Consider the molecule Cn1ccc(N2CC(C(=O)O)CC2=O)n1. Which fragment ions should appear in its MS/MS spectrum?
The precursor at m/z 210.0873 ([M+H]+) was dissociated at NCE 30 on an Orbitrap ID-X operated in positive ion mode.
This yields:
strong (>30%): 110.071 [C5H8N3+]
medium (5-30%): 210.087 [C9H12N3O3+] 164.082 [C8H10N3O+] 192.077 [C9H10N3O2+] 136.087 [C7H10N3+]
